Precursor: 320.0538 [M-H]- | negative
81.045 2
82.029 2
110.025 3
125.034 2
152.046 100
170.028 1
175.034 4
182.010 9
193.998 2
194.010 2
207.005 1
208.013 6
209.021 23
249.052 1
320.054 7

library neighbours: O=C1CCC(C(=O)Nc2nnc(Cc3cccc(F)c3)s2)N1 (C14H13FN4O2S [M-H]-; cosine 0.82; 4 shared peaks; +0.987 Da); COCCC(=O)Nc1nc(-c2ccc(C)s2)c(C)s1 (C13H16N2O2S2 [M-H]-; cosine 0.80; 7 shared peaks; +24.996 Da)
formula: C14H15N3O2S2
fragments: 209.021 C9H9N2S2-; 182.010 C8H8NS2-
groups: amide, lactam, thiophene, thiazole
smiles: c1cc(-c2nc(NC(=O)C3CCC(=O)N3)sc2C)sc1C
instrument: Bruker timsTOF Pro 2
collision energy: 40 eV
ccs: 180.9
